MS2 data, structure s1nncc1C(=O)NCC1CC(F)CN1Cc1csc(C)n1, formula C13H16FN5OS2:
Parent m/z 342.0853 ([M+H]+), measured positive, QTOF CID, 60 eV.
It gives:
high (over 30%):
70.996 / 112.022
mid (5 to 30%):
80.051 / 99.014 / 129.083 / 169.078
low (up to 5%):
82.066 / 84.975 / 100.022 / 100.056 / 101.064 / 102.072 / 124.022 / 136.022 / 144.029 / 149.072
